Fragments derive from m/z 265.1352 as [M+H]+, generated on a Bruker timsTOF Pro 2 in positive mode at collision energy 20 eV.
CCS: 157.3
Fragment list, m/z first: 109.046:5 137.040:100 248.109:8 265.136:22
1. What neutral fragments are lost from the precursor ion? H3N (ammonia) to 248.109
2. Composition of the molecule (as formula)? C14H17FN2O2
3. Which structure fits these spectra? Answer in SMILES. C1C(C)C(C(N)=O)CN1C(=O)c1cc(F)ccc1C
4. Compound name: (3S,4S)-1-(5-fluoro-2-methylbenzoyl)-4-methylpyrrolidine-3-carboxamide
